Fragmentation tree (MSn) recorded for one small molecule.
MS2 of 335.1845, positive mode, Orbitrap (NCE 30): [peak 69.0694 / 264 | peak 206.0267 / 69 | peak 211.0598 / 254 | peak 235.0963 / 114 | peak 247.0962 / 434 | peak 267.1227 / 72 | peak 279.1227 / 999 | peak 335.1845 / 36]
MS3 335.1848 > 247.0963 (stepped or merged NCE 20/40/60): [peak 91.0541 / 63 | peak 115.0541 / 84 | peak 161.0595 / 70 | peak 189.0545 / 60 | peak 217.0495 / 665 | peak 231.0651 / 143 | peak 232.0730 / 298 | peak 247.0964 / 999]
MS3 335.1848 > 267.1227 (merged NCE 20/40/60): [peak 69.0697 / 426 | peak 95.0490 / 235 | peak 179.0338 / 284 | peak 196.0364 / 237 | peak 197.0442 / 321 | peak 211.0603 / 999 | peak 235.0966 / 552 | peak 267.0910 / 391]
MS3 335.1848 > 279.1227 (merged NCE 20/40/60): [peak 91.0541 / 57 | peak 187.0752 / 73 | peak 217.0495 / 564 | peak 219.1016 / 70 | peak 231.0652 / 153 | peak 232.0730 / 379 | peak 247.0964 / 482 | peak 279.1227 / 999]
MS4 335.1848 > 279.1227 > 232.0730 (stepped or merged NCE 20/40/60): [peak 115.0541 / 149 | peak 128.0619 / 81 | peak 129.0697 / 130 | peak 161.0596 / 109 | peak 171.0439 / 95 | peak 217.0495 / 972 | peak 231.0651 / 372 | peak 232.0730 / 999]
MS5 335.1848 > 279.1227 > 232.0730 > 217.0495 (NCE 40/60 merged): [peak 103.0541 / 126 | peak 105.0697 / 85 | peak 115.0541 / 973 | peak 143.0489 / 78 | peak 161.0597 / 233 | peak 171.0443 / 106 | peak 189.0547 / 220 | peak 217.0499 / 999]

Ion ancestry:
C19H27O5+ -(C5H12O)-> C14H15O4+
C19H27O5+ -(C5H8)-> C14H19O5+
C19H27O5+ -(C4H8)-> C15H19O5+ -(C2H7O)-> C13H12O4+ -(CH3)-> C12H9O4+
- How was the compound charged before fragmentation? [M+H]+
- So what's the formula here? C19H26O5
- Canonical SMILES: COC(=O)c1c2c(c(OC)c3c1CCC(C)(C)O3)OC(C)(C)CC2
- So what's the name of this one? methyl 10-methoxy-2,2,8,8-tetramethyl-3,4,7,8-tetrahydro-2H,6H-pyrano[3,2-g]chromene-5-carboxylate
